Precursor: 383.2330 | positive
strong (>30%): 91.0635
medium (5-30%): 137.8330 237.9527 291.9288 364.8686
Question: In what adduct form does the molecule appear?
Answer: [M+H]+
Question: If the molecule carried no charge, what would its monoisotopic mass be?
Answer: 382.2256
Question: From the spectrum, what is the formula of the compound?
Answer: C23H30N2O3
Question: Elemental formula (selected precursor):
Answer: C23H31N2O3+
Question: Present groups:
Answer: methoxy, secondary amine, tertiary amine, benzene ring, morpholine
Question: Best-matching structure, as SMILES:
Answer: COc1cc2c(cc1CNCc1ccc(CN3CCOCC3)cc1)OC(C)C2
Question: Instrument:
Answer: Bruker timsTOF Pro 2
Question: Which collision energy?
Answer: 60 eV
Question: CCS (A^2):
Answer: 209.5
